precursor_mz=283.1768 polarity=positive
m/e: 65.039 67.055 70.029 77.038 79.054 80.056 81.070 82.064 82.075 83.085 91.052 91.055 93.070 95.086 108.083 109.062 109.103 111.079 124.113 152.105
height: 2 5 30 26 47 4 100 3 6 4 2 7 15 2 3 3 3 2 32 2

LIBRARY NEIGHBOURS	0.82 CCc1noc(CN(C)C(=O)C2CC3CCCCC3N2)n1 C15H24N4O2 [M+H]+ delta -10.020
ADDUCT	[M+H]+
NEUTRAL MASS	282.1692
FORMULA	C13H22N4O3
FRAGMENTS	124.113 C8H14N+; 93.070 C7H9+; 91.055 C7H7+; 81.070 C6H9+; 79.054 C6H7+; 77.038 C6H5+; 70.029 C3H4NO+; 67.055 C5H7+
GROUPS	amide; methoxy; secondary amine
NAME	2-({1-[3-(methoxymethyl)-1,2,4-oxadiazol-5-yl]ethyl}amino)cyclohexane-1-carboxamide
SMILES	C1CCC(NC(C)c2nc(COC)no2)C(C(N)=O)C1
INSTRUMENT	Bruker timsTOF Pro 2
COLLISION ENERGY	60 eV
CCS	166.1
